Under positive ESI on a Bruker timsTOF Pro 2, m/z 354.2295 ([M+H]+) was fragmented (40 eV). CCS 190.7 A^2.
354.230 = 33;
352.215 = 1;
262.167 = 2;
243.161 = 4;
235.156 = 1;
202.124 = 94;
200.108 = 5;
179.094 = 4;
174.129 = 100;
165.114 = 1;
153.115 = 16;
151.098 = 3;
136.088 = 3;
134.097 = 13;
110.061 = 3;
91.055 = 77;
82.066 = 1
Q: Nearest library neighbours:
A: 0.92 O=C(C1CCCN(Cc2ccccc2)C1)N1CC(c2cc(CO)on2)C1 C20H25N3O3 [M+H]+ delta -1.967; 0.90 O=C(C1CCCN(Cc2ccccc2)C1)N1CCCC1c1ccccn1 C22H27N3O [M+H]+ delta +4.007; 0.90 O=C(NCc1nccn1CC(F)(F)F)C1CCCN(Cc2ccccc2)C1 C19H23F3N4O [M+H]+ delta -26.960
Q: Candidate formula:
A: C20H27N5O
Q: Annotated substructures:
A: amide; tertiary amine; benzene ring; piperidine
Q: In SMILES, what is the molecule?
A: O=C(C1CCCN(Cc2ccccc2)C1)N1CCC(c2nnc[nH]2)CC1
